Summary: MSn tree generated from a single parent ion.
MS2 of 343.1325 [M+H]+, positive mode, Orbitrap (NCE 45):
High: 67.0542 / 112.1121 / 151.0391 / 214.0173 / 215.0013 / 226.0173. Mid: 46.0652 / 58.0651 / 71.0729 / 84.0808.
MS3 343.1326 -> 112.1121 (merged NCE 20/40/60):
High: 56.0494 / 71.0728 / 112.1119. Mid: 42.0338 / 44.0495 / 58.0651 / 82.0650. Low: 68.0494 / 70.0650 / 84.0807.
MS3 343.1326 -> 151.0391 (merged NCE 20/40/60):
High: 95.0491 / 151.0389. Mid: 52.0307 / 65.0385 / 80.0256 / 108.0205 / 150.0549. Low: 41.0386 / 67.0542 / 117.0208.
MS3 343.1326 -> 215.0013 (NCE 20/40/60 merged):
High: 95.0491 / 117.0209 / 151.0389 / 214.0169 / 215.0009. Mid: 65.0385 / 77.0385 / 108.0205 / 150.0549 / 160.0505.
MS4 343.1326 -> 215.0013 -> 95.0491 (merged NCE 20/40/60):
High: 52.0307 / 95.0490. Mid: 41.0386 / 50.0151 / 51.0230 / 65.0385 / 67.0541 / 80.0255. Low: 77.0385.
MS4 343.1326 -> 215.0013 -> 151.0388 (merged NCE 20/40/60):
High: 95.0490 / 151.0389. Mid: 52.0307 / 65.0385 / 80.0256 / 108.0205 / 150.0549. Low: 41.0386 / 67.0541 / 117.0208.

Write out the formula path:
C15H23N2O5S+ -(C8H9NO5S)-> C7H14N+
C15H23N2O5S+ -(C7H16N2O2S)-> C8H7O3+
C15H23N2O5S+ -(C7H16N2)-> C8H7O5S+ -(C2O4S)-> C6H7O+
C15H23N2O5S+ -(C7H16N2)-> C8H7O5S+ -(O2S)-> C8H7O3+
Composition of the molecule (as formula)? C15H22N2O5S. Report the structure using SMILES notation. c1cc(C(=O)O)c(S(=O)(=O)NCC2CC(N(C)C)C2)cc1OC.
